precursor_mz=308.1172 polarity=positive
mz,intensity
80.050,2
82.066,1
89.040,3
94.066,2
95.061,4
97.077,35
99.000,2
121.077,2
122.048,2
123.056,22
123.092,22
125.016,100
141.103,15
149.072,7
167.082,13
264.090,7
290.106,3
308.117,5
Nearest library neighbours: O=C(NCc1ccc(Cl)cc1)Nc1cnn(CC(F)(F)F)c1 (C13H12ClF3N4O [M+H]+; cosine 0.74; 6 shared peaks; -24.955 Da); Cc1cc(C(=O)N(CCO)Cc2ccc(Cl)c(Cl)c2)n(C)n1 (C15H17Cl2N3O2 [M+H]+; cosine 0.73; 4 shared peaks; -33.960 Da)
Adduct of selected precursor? [M+H]+
What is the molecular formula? C15H18ClN3O2
Canonical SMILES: Cc1nn(CCO)c(C)c1C(=O)NCc1ccccc1Cl
What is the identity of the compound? N-[(2-chlorophenyl)methyl]-1-(2-hydroxyethyl)-3,5-dimethyl-1H-pyrazole-4-carboxamide
Which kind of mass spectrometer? Bruker timsTOF Pro 2
Collision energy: 40 eV
